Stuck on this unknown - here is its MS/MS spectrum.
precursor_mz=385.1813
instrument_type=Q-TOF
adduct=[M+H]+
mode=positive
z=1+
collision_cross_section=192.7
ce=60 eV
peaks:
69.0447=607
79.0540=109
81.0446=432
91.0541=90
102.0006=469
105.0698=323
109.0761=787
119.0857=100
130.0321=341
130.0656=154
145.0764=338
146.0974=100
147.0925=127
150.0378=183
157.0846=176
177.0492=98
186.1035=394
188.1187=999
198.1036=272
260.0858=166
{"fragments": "188.1187 C11H14N3+, 109.0761 C6H9N2+, 102.0006 C3H4NOS+, 81.0446 C4H5N2+, 69.0447 C3H5N2+", "formula": "C19H24N6OS", "groups": "amide, thioether, benzene ring, pyrazole", "name": "2-{[4-(2,5-dimethylphenyl)-5-methyl-4H-1,2,4-triazol-3-yl]sulfanyl}-N-[3-(1H-pyrazol-1-yl)propyl]acetamide", "smiles": "Cc1ccc(C)c(-n2c(C)nnc2SCC(=O)NCCCn2cccn2)c1"}
